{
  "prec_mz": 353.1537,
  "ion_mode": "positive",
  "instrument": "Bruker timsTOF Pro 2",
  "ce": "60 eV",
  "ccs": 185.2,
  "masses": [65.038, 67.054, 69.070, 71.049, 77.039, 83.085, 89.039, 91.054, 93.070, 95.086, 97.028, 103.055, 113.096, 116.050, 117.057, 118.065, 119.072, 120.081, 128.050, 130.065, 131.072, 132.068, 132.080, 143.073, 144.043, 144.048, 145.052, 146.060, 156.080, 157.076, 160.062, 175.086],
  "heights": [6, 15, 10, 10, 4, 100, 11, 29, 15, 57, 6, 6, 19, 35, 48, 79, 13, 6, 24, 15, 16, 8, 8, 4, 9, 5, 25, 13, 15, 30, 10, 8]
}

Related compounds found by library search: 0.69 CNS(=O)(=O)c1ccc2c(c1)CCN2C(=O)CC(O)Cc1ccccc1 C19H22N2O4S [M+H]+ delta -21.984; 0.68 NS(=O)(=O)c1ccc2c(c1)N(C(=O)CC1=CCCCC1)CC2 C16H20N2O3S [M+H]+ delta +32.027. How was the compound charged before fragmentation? [M+H]+. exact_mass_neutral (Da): 352.1457. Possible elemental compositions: C17H24N2O4S (+2.1 ppm), C15H29O5PS (-2.6 ppm), C15H26FO6P (+3.7 ppm), C13H20N8O2S (+9.7 ppm); 69 CHNOPSFCl formulas within 10 ppm. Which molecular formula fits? C17H24N2O4S. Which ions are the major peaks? 118.065 C8H8N+, 117.057 C8H7N+, 116.050 C8H6N+, 95.086 C7H11+, 83.085 C6H11+. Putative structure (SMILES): CNS(=O)(=O)c1ccc2c(c1)N(C(=O)C1OCCC1C(C)C)CC2.
